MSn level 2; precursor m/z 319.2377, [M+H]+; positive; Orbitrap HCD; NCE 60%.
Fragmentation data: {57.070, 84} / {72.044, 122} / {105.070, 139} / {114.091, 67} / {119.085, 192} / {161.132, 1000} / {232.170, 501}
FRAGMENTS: 232.170 C15H22NO+, 161.132 C12H17+, 119.085 C9H11+, 105.070 C8H9+, 72.044 C3H6NO+
DIAGNOSTIC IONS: 57.070 = butyl cation
FORMULA: C19H30N2O2
GROUPS: amide; tertiary amine; benzene ring; morpholine
SMILES: CC(C)Cc1ccc(C(C)C(=O)NCCN2CCOCC2)cc1
